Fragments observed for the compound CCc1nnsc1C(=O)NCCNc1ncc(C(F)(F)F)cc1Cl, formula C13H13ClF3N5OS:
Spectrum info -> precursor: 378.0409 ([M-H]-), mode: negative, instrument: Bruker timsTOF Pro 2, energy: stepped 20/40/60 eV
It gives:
	85.012[352]
	96.962[84]
	132.020[201]
	194.995[94] <C6H3ClF3N2->
	264.016[999] <C9H6ClF3N3O->
CCS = 187.4
